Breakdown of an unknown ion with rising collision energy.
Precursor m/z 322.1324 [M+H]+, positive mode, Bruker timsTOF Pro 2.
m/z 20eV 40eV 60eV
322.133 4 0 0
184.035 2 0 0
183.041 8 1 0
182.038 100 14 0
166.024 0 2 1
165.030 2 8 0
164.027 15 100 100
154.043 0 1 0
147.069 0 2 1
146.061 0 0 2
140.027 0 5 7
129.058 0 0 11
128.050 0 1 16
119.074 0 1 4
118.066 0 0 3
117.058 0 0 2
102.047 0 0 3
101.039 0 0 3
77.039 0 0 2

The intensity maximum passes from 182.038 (C9H9ClNO+) at low energy to 164.027 (C9H7ClN+) at high energy.
Can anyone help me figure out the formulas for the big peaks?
182.038 C9H9ClNO+, 164.027 C9H7ClN+, 129.058 C9H7N+, 128.050 C9H6N+
Formula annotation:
C16H20ClN3O2
Give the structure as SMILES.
CCNc1ccc(Cl)cc1C(=O)N1CCN(C2CC2)C(=O)C1
